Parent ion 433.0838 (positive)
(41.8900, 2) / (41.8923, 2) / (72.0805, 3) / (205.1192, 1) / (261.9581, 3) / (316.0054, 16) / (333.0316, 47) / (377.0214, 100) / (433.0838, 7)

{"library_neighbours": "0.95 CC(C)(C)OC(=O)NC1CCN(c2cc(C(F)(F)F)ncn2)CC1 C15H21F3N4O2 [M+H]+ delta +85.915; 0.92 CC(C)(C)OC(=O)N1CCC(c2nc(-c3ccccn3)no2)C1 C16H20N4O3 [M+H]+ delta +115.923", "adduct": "[M+H]+", "formula": "C14H21IN6O2", "fragments": "377.0214 C10H14IN6O2+; 333.0316 C9H14IN6+; 316.0054 C9H11IN5+", "neutral_losses": "C4H8 (butene) to 377.0214, C5H8O2 (a Boc group, as isobutene + CO2) to 333.0316", "groups": "carbamate, pyrazole, pyrimidine", "smiles": "C(CCn1nc(I)c2c(N)ncnc21)CNC(=O)OC(C)(C)C", "instrument": "Orbitrap ID-X", "collision_energy": "15% (normalized)"}
